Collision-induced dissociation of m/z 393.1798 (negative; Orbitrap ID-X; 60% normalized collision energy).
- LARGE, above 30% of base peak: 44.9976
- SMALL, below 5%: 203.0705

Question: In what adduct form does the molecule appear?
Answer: [M+HCOO]-
Question: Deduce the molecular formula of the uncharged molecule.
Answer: C18H20N8
Question: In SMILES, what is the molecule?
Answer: c1nccn1-c1cc(N2CCN(c3cc(C4CC4)ncn3)CC2)ncn1
